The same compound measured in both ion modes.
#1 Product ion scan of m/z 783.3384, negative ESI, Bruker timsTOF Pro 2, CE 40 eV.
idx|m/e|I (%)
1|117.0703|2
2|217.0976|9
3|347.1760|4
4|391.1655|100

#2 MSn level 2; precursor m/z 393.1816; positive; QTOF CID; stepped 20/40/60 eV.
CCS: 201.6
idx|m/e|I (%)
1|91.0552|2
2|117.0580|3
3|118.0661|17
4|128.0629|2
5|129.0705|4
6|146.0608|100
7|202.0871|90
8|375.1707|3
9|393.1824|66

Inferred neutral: 392.1728 from 783.3384 as [2M-H]-, 392.1743 from 393.1816 as [M+H]+
FORMULA: C23H24N2O4
FRAGMENTS: from the [2M-H]- precursor, 391.1655 C23H23N2O4-; 347.1760 C22H23N2O2-; 217.0976 C12H13N2O2-
SMILES: CCC(=O)N1CCc2cc(C(=O)N3CC(C(=O)O)C(c4ccccc4)C3)ccc21
